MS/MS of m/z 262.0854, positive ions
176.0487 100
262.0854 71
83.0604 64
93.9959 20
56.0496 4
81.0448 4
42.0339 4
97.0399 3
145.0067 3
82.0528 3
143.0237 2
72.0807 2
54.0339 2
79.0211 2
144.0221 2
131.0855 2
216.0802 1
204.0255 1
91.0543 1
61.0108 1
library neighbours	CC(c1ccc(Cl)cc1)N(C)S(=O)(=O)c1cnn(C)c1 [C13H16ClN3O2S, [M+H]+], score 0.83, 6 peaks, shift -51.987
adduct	[M+H]+
formula	C9H15N3O4S
fragments	176.0487 C5H10N3O2S+; 93.9959 CH4NO2S+; 83.0604 C4H7N2+
rdbe	4
groups	carboxylic acid, sulfonamide, pyrazole
smiles	CN(C(C)(C)C(=O)O)S(=O)(=O)c1ccnn1C
instrument	Orbitrap ID-X
collision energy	stepped or merged NCE 20/30/60
